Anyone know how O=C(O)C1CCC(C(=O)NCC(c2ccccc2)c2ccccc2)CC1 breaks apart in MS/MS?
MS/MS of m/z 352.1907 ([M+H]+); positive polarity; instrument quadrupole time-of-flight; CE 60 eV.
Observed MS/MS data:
   peak_mz          I
    77.039         32
    79.054         20
    81.070         61
   103.055        100
   141.070          9
   153.070          8
   165.071         90
   166.078         68
   178.078         17
   179.086         15
CCS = 192.4
